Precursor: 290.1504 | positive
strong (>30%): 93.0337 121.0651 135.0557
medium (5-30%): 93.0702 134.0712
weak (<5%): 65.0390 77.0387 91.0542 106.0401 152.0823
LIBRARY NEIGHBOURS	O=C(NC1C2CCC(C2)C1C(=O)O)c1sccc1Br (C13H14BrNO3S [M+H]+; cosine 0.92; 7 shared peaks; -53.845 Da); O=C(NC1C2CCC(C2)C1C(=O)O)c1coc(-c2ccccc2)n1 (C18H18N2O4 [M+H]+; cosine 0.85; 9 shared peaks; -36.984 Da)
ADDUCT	[M+H]+
NEUTRAL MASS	289.1426
CANDIDATE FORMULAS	C15H19N3O3 (+1.7 ppm), C13H21F2N3S (+2.4 ppm), C9H20N7O2P (+5.2 ppm), C9H21F2N3O5 (-6.2 ppm); 19 CHNOPSFCl formulas within 10 ppm
FORMULA	C15H19N3O3
PRECURSOR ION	C15H20N3O3+
SMILES	O=C(NC1C2CCC(C2)C1C(=O)O)c1cc2n(n1)CCC2
INSTRUMENT	Bruker timsTOF Pro 2
COLLISION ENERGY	40 eV
CCS	166.5
